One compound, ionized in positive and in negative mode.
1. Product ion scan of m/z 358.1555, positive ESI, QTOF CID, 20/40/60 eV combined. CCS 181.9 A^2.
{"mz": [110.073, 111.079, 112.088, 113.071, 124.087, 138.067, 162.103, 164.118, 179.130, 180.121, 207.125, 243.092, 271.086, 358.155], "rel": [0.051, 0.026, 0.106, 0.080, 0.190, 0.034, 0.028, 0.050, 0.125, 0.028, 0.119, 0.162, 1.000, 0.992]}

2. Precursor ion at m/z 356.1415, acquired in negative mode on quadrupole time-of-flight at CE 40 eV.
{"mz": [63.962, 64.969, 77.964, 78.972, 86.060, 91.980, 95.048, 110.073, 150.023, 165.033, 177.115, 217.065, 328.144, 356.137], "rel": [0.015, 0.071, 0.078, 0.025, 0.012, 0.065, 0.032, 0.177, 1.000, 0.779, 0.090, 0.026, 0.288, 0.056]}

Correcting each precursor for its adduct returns 357.1482 from 358.1555 as [M+H]+, 357.1488 from 356.1415 as [M-H]-.
Give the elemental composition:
C14H23N5O4S
What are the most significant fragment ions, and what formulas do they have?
from the [M-H]- precursor, 328.144 C13H22N5O3S-, 177.115 C9H13N4-, 165.033 C4H9N2O3S-, 150.023 C4H8NO3S-, 110.073 C5H8N3-
Give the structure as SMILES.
Cc1cc(N2CCCC(NS(=O)(=O)N3CCOCC3)C2=O)n(C)n1
